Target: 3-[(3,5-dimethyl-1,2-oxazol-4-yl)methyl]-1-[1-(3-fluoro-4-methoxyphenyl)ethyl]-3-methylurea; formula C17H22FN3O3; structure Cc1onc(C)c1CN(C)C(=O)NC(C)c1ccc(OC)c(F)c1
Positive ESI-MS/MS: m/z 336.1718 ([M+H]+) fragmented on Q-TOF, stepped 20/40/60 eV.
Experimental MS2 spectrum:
strong (>30%): 153.072 [C9H10FO+]
medium (5-30%): 138.048 103.055 [C8H7+] 336.172 [C17H23FN3O3+] 110.058 [C6H8NO+] 109.045 [C7H6F+]
weak (<5%): 77.039 [C6H5+] 121.045 [C8H6F+]
